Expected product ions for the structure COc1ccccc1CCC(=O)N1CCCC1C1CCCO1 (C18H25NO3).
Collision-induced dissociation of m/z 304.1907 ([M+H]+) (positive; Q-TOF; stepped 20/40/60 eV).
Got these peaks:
ms2 = {77.0401: 13, 79.0531: 13, 91.0543: 45, 121.0621: 17, 124.1119: 16, 142.1235: 100, 304.1940: 69}
CCS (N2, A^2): 164.8
